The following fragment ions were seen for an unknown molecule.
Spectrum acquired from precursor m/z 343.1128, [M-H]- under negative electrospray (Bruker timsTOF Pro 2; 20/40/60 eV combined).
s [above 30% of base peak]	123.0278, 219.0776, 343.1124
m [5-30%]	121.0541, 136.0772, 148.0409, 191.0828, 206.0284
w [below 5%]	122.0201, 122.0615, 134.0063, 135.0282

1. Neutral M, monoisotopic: 344.1195
2. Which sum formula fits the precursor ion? C18H19N2O3S-
3. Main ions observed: 219.0776 C11H11N2O3-; 206.0284 C10H8NO2S-; 123.0278 C7H7S-
4. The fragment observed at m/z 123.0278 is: C7H7S-
5. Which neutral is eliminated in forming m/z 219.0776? C7H8S
6. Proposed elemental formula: C18H20N2O3S
7. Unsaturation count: 10
8. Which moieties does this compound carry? amide, methoxy, benzene ring, thiophene
9. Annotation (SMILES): COc1ccc(C)cc1NC(=O)CNC(=O)c1cc2c(s1)CCC2
10. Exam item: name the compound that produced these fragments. 2-({4H,5H,6H-cyclopenta[b]thiophen-2-yl}formamido)-N-(2-methoxy-5-methylphenyl)acetamide
